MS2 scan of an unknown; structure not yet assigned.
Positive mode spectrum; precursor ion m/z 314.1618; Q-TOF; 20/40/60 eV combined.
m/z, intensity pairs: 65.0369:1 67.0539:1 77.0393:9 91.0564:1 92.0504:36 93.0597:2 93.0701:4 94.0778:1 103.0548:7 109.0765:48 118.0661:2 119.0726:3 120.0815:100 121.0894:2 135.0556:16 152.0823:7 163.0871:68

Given [M+H]+, one obtains M = 314.1618 - 1.0073 = 313.1545 Da.
Accurate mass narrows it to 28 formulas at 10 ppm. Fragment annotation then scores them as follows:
C13H20FN5O3 -1.6 ppm, 98%
C16H19N5O2 +2.1 ppm, 97%
C14H24N3O3P -3.2 ppm, 97%
C15H24ClN3O2 -3.8 ppm, 97%
Tied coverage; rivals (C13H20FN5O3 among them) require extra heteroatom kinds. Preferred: C16H19N5O2, +2.1 ppm, RDBE 10.
Breaking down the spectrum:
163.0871 C9H11N2O+, loss of C7H9N3O
135.0556 C7H7N2O+, loss of C9H13N3O
120.0815 C8H10N+, loss of C8H10N4O2
109.0765 C6H9N2+, loss of C10H11N3O2
103.0548 C8H7+, loss of C8H13N5O2
92.0504 C6H6N+, loss of C10H14N4O2
77.0393 C6H5+, loss of C10H15N5O2; phenyl
It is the C16H19N5O2 compound drawn as CC(NC(=O)NCc1ccccn1)c1ccc(NC(N)=O)cc1.
